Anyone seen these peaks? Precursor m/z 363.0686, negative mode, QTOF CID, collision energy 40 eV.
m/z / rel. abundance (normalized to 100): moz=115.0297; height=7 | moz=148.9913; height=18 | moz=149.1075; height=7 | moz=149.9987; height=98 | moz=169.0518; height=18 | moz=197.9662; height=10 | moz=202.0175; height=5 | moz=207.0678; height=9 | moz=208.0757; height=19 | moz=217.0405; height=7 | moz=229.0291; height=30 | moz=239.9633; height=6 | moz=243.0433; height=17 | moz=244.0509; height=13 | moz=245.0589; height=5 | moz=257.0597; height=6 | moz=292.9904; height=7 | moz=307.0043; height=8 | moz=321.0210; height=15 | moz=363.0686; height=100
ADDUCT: [M-H]-
NEUTRAL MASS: 364.0761
PRECURSOR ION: C16H16ClN4O2S-
FRAGMENTS: 321.0210 C13H10ClN4O2S-, 292.9904 C11H6ClN4O2S-, 197.9662 C7H3ClN2OS-, 149.9987 C7H3ClN2-, 149.1075 C9H13N2-, 148.9913 C7H2ClN2-, 115.0297 C7H3N2-
FORMULA: C16H17ClN4O2S
RDBE: 10
GROUPS: aniline nitrogen, nitrile, sulfonamide, benzene ring, imidazole, aryl chloride
NAME: N-(4-chloro-2-cyanophenyl)-1-(cyclopropylmethyl)-2-ethyl-1H-imidazole-4-sulfonamide
SMILES: CCc1nc(S(=O)(=O)Nc2ccc(Cl)cc2C#N)cn1CC1CC1
